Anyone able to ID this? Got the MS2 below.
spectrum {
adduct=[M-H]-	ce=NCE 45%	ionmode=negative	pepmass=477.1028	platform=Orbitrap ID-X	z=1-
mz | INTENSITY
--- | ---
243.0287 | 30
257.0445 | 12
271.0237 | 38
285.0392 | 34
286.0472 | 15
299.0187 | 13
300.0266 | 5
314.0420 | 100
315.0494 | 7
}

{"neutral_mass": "478.1111", "precursor_ion": "C22H21O12-", "fragments": "315.0494 C16H11O7-; 314.0420 C16H10O7-; 300.0266 C15H8O7-; 299.0187 C15H7O7-; 286.0472 C15H10O6-; 285.0392 C15H9O6-; 271.0237 C14H7O6-; 257.0445 C14H9O5-", "neutral_losses": "C6H10O5 (an anhydrohexose) to 315.0494", "formula": "C22H22O12", "rdbe": "12", "class": "Flavonoids / Flavonoid glycosides", "np_class": "Shikimates and Phenylpropanoids > Flavonoids", "groups": "phenol, alcohol, methoxy, glycoside, benzene ring", "smiles": "COc1cc(-c2oc3cc(O)cc(O)c3c(=O)c2OC2OC(CO)C(O)C(O)C2O)ccc1O", "name": "isorhamnetin-3-O-glucoside", "reported_from": "Ginkgo biloba, Brassica rapa and 66 more"}
